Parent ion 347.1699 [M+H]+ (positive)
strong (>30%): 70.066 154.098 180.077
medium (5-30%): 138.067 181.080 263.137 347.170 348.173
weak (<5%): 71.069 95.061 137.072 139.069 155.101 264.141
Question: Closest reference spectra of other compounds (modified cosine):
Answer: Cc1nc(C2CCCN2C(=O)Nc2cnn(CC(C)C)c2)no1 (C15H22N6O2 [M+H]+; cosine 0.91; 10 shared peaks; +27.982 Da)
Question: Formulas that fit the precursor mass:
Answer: C17H25ClF2N2O (+0.8 ppm), C10H27N4O7P (+2.6 ppm), C15H21F3N4O2 (+2.8 ppm), C12H22N6O6 (+7.3 ppm); 57 CHNOPSFCl formulas within 10 ppm
Question: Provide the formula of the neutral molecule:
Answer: C15H21F3N4O2
Question: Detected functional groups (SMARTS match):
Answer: urea, pyrrolidine, trifluoromethyl
Question: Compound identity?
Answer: N-(1-cyclopentyl-2,2,2-trifluoroethyl)-2-(5-methyl-1,2,4-oxadiazol-3-yl)pyrrolidine-1-carboxamide
Question: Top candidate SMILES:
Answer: Cc1nc(C2CCCN2C(=O)NC(C2CCCC2)C(F)(F)F)no1
Question: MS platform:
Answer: Bruker timsTOF Pro 2
Question: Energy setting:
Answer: 20 eV
Question: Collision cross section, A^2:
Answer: 176.2
